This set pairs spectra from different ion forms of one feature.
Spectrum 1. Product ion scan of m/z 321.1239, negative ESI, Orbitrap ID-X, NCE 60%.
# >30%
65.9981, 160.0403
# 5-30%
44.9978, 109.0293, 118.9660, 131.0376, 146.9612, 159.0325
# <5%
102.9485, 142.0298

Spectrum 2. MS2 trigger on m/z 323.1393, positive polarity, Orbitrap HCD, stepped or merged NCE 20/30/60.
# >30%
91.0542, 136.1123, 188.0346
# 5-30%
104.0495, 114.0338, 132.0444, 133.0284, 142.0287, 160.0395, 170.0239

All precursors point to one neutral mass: 322.1312 from 321.1239 as [M-H]-, 322.1320 from 323.1393 as [M+H]+.
Q: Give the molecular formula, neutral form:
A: C19H18N2O3
Q: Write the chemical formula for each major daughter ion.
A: from the [M+H]+ precursor, 188.0346 C10H6NO3+; 142.0287 C9H4NO+; 136.1123 C9H14N+; 132.0444 C8H6NO+; 91.0542 C7H7+
Q: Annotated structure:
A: C(CCc1ccccc1)NC(=O)C(C#N)=Cc1ccc(O)c(O)c1
Q: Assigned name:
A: TYRPHOSTIN AG 555
